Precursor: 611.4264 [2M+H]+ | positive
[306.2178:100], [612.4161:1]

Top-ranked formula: C17H27N3O2. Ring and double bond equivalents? 6. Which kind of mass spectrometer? Bruker timsTOF Pro 2. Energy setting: 20 eV. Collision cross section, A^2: 260.0.
